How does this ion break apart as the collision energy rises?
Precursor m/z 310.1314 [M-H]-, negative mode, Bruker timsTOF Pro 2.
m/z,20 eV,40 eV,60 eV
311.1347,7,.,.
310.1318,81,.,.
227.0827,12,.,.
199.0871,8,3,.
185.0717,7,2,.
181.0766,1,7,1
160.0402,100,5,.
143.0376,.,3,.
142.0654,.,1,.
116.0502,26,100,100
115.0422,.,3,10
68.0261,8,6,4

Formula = C16H17N5O2
Smiles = c12ccccc1[nH]c(C(=O)N1CCOC(Cn3ccnn3)C1)c2
